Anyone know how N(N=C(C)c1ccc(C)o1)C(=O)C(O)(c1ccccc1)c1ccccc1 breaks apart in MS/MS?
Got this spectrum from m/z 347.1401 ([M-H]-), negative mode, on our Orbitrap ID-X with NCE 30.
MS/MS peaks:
95.0608 41 C5H7N2-
109.0652 24 C7H9O-
137.0712 70 C7H9N2O-
163.0498 7 C8H7N2O2-
183.0804 100 C13H11O-
347.1389 18 C21H19N2O3-
